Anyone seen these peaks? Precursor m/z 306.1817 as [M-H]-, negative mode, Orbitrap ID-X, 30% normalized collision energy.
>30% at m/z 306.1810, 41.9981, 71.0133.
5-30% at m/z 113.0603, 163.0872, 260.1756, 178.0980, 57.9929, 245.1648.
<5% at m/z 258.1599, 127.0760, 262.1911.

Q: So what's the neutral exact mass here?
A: 307.1896
Q: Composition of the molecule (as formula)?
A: C16H25N3O3
Q: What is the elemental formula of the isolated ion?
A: C16H24N3O3-
Q: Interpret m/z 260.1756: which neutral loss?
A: CH2O2
Q: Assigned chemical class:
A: Benzoic acids and derivatives
Q: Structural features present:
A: amide; aniline nitrogen; benzene ring
Q: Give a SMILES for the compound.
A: c1cc(N(C)C)ccc1C(=O)NCCCCCCC(=O)NO
